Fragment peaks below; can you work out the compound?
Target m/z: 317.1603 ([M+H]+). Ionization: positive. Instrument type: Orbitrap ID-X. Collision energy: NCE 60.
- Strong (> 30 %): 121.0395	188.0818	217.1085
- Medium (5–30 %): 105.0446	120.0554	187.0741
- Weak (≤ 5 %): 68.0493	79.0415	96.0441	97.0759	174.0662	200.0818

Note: [M+H]+ assumed; M = 317.1603 - 1.0073 = 316.1530 Da.
My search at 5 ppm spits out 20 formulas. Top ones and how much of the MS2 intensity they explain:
C16H20N4O3 -1.6 ppm, 100%
C8H22ClFN8O2 -2.5 ppm, 69%
C9H17FN10O2 +3.2 ppm, 98%
Note: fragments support C16H20N4O3 best. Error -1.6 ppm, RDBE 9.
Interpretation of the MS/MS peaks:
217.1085 C11H13N4O+, loss of a Boc group, as isobutene + CO2 (C5H8O2)
188.0818 C10H10N3O+, loss of C6H11NO2
187.0741 C10H9N3O+, loss of C6H12NO2
121.0395 C6H5N2O+, loss of C10H16N2O2
105.0446 C6H5N2+, loss of C10H16N2O3
Annotated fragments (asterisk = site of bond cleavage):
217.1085 *N1CC(Cc2nc(-c3ccncc3)no2)C1
Candidate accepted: c1cc(-c2noc(CC3CN(C(=O)OC(C)(C)C)C3)n2)ccn1, C16H20N4O3.
